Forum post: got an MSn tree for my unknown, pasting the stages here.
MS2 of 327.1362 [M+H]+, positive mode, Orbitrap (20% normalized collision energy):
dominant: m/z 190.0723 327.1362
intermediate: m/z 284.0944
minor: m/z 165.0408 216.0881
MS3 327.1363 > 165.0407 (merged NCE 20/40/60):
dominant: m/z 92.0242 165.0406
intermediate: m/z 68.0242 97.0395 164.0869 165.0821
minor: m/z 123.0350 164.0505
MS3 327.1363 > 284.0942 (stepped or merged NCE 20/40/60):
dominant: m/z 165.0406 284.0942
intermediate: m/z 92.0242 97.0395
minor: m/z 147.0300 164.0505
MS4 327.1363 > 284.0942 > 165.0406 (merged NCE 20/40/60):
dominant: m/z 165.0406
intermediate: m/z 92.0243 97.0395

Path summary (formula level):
C16H16FN6O+ -(C2H5N)-> C14H11FN5O+
Based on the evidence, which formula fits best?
C16H15FN6O
In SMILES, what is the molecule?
O=C(c1nc2ncccn2n1)N1CCN(c2ccc(F)cc2)CC1
